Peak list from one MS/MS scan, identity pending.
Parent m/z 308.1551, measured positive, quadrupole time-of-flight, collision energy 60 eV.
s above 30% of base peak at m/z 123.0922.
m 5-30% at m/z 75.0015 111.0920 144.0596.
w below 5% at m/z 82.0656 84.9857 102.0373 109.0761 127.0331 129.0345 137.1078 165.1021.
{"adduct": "[M+H]+", "formula": "C14H21N5OS", "smiles": "Cc1nn(C)c(C)c1CCC(=O)Nc1nnc(C(C)C)s1"}
